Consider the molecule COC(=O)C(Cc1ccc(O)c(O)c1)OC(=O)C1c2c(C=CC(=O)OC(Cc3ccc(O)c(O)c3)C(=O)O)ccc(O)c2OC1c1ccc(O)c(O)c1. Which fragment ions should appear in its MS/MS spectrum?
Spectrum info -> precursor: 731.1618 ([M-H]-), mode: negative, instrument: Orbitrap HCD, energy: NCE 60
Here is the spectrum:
strong (>30%): 109.0288 [C6H5O2-] 185.0235 [C11H5O3-] 277.0497 [C17H9O4-] 279.0288 [C16H7O5-] 295.0603 [C17H11O5-]
medium (5-30%): 159.0443 [C10H7O2-] 173.0235 [C10H5O3-] 186.0312 [C11H6O3-] 203.0340 [C11H7O4-] 225.0548 [C14H9O3-] 239.0705 [C15H11O3-] 249.0548 [C16H9O3-] 251.0339 [C15H7O4-] 252.0419 [C15H8O4-] 267.0652 [C16H11O4-] 280.0367 [C16H8O5-] 293.0446 [C17H9O5-] 321.0395 [C18H9O6-]
weak (<5%): 149.0236 [C8H5O3-] 265.0498 [C16H9O4-]
